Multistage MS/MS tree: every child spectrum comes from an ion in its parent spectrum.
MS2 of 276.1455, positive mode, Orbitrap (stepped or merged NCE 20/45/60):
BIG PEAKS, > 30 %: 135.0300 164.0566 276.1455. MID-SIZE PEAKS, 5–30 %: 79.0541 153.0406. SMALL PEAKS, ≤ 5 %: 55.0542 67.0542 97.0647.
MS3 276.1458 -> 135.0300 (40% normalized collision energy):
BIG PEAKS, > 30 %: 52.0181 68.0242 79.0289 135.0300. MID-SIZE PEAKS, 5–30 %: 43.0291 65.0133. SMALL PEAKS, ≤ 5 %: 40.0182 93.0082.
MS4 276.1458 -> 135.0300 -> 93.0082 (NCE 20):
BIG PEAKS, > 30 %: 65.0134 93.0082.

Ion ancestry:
C13H18N5O2+ -(C8H15NO)-> C5H3N4O+ -(CH2N2)-> C4HN2O+
1. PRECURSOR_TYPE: [M+H]+
2. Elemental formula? C13H17N5O2
3. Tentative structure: [nH]1c(N2CCC3(CCCOC3)C2)nc2[nH]ncc2c1=O
